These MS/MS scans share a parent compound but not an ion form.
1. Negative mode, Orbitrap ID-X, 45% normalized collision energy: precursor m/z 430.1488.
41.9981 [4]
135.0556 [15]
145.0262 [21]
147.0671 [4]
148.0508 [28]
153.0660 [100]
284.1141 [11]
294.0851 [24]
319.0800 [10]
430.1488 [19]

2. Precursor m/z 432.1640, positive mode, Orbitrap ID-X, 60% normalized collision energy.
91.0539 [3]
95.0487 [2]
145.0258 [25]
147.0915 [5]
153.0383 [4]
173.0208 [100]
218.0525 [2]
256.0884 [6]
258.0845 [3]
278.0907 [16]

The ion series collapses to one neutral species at 431.1561 from 430.1488 as [M-H]-, 431.1567 from 432.1640 as [M+H]+.
1. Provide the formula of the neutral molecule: C21H20F3N5O2
2. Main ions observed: from the [M-H]- precursor, 284.1141 C14H14N5O2-, 148.0508 C7H6N3O-, 145.0262 C7H4F3-, 135.0556 C7H7N2O-, 41.9981 CNO-
3. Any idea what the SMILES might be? CC(C)c1cc(=O)nc(-n2nc(C3CC3)cc2NC(=O)c2ccccc2C(F)(F)F)[nH]1
